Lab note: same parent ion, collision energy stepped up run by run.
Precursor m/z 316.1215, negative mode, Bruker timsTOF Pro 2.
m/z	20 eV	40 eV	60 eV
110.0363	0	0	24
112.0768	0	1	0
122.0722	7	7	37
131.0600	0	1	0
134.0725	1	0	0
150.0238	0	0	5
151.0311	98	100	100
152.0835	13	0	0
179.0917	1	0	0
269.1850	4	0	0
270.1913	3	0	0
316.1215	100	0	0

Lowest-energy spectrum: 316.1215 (C15H15FN5O2-) on top. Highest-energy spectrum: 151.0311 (C7H4FN2O-) on top.
Give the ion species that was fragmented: [M-H]-. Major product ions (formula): 152.0835 C7H10N3O-, 151.0311 C7H4FN2O-, 122.0722 C6H8N3-, 110.0363 C4H4N3O-. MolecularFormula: C15H16FN5O2. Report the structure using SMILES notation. Cc1nnc(C2OCCC2CNc2nc3cccc(F)c3o2)[nH]1.
